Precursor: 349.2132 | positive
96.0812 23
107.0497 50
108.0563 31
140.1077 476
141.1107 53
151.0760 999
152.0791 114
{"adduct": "[M+H]+", "neutral_mass": "348.2049", "formula": "C19H28N2O4", "diagnostic_ions": "107.0497 = hydroxybenzyl", "smiles": "COc1ccc(CN(C)C(=O)C(C)N2CC(O)(C3CC3)C2)cc1OC", "instrument": "Bruker timsTOF Pro 2", "collision_energy": "40 eV", "ccs": "182.0"}
